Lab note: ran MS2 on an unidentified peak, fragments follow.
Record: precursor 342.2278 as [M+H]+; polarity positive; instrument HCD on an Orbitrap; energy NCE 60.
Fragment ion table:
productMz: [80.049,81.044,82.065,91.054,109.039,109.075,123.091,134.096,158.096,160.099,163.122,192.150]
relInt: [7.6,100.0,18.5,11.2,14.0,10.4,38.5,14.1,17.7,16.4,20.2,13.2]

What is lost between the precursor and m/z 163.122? C9H13N3O. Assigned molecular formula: C19H27N5O. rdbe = 9. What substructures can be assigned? amide, pyrazole, pyrimidine. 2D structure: CC(C)n1ccc(CC(=O)N2CCc3nc(C(C)(C)C)ncc3C2)n1.
